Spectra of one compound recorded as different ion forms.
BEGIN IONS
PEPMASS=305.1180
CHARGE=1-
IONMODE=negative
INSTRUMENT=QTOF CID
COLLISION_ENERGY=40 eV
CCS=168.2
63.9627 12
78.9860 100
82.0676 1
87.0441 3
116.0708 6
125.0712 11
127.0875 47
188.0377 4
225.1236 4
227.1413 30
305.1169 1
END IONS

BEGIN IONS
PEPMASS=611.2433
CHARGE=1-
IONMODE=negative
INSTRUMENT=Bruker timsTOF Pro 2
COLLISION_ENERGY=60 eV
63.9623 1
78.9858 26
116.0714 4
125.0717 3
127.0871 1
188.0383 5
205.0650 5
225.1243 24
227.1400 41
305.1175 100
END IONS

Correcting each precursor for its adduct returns 306.1253 from 305.1180 as [M-H]-; 306.1253 from 611.2433 as [2M-H]-.
Proposed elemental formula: C12H22N2O5S. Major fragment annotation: from the [2M-H]- precursor, 305.1175 C12H21N2O5S-; 227.1400 C11H19N2O3-; 225.1243 C11H17N2O3-; 188.0383 C7H10NO3S-; 78.9858 CH3O2S-. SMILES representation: C(NC(=O)C1CCCCN1S(C)(=O)=O)C(C)(C)C(=O)O.
